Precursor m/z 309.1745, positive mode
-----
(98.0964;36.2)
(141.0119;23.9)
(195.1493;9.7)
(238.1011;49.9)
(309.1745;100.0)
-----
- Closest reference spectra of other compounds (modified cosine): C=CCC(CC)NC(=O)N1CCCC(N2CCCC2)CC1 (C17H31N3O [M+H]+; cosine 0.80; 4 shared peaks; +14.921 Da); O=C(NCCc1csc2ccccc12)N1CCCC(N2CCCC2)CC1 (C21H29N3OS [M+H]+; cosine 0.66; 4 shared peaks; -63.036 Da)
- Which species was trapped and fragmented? [M+H]+
- Give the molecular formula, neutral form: C15H24N4OS
- Predicted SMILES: CNc1ncc(C(=O)N2CCCC(N3CCCC3)CC2)s1
- Which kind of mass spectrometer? Orbitrap ID-X
- CE: NCE 20%
